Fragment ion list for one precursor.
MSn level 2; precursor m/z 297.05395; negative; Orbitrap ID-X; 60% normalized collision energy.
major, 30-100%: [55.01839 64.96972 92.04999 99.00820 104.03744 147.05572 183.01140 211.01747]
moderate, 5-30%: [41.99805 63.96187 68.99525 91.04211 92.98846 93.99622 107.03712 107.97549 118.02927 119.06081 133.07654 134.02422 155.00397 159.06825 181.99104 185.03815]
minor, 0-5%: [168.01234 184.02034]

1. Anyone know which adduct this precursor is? [M-H]-
2. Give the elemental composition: C12H14N2O5S
3. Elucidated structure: CNS(=O)(=O)c1ccc(N2CC(C(=O)O)CC2=O)cc1
